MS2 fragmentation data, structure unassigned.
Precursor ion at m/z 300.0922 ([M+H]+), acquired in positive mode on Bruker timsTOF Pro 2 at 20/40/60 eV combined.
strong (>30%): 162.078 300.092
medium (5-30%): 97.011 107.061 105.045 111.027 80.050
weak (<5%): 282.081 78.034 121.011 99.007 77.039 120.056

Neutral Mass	299.0841
Precursor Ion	C14H14N5OS+
Fragments	162.078 C7H8N5+; 111.027 C6H7S+; 97.011 C5H5S+
Formula	C14H13N5OS
Rdbe	11
Groups	amide, pyridine, thiophene
Smiles	O=C(CCc1ccsc1)Nc1nnc(-c2ccccn2)[nH]1
